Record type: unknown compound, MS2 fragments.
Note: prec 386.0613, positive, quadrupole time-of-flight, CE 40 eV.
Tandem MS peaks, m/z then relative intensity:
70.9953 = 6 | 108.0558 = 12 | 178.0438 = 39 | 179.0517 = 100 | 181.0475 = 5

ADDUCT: [M+H]+
PRECURSOR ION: C16H15F3N3OS2+
FORMULA: C16H14F3N3OS2
RDBE: 10
GROUPS: benzene ring, pyrazole, thiazole, trifluoromethyl
SMILES: Cn1cc(-c2nc(CS(=O)Cc3ccc(C(F)(F)F)cc3)cs2)cn1
NAME: 2-(1-methyl-1H-pyrazol-4-yl)-4-({[4-(trifluoromethyl)phenyl]methanesulfinyl}methyl)-1,3-thiazole
